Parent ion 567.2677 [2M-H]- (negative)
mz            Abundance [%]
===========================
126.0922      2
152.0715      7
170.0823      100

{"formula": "C13H20N2O5", "precursor_ion": "C26H39N4O10-", "smiles": "CC(C)N1CC(C(=O)N2CCOCC2C(=O)O)CC1=O", "instrument": "Bruker timsTOF Pro 2", "collision_energy": "60 eV", "ccs": "231.5"}
